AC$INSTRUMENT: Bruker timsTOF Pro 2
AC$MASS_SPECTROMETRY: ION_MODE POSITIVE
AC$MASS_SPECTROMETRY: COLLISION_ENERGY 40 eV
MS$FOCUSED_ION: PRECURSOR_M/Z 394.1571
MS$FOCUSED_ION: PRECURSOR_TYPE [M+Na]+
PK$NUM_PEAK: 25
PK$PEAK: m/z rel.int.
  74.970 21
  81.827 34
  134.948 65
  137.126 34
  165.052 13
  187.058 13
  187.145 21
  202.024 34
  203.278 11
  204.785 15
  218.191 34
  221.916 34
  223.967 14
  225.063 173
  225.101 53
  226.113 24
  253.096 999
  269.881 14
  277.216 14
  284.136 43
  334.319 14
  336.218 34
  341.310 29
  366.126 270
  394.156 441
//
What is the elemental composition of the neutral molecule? C20H25N3O2S. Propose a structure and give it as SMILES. Cc1ccsc1CN(C)C(=O)NCc1cccc(NC(=O)C2CCC2)c1.
